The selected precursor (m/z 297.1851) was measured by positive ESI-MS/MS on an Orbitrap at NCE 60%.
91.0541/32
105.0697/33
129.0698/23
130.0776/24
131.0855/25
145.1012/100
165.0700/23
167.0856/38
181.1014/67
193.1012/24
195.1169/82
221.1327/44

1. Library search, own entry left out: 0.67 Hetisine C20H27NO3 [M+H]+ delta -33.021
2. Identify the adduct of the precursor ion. [M+H-2H2O]+
3. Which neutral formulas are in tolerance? C20H28O4 (+0.6 ppm), C18H30F2OS (+1.2 ppm), C10H26F2N6O4 (+1.8 ppm), C17H29FO5 (-2.9 ppm); 12 CHNOPSFCl formulas within 5 ppm
4. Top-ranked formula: C20H28O4
5. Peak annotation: 221.1327 C17H17+, 195.1169 C15H15+, 181.1014 C14H13+, 167.0856 C13H11+, 145.1012 C11H13+, 131.0855 C10H11+, 105.0697 C8H9+, 91.0541 C7H7+
